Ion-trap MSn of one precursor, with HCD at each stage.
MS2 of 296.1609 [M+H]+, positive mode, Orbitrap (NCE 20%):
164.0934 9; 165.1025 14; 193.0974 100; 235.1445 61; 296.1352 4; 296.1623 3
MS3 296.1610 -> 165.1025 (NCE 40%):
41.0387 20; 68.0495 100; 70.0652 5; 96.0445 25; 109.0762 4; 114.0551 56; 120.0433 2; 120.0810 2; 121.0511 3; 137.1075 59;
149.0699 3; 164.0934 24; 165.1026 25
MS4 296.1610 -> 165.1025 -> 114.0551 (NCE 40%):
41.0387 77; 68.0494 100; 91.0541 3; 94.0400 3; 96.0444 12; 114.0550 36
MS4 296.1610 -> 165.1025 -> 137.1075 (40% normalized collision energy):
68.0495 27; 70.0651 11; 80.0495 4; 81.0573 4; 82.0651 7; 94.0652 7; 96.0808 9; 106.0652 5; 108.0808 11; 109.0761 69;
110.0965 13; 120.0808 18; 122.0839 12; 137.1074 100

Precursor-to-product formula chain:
C14H22N3O4+ -(C5H9NO3)-> C9H13N2O+ -(CO)-> C8H13N2+
Neutral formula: C14H21N3O4. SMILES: CC(CC12CCCN1C(=O)C1CCCN1C2=O)OC(N)=O.
